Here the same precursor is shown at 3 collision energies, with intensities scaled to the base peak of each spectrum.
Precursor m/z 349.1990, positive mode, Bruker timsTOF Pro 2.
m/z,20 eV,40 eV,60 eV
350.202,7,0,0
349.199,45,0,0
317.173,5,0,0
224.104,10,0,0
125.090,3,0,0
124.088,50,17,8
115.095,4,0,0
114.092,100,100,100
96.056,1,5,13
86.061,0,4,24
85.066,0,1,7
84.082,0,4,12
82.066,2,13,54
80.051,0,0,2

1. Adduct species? [M+H]+
2. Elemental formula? C16H24N6O3
3. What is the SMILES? CCn1nc(C)c(CNC(=O)c2coc(CN3CCC(OC)C3)n2)n1
